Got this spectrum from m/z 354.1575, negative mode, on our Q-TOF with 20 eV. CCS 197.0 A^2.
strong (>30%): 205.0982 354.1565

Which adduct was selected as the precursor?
[M-H]-
Q: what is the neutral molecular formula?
C18H21N5O3
Precursor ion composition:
C18H20N5O3-
Exercise: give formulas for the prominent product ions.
205.0982 C11H13N2O2-
Contained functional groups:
amide; phenol; urea; benzene ring; piperazine; pyrimidine
Structure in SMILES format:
CCc1ncc(NC(=O)N2CCN(C(=O)c3cccc(O)c3)CC2)cn1
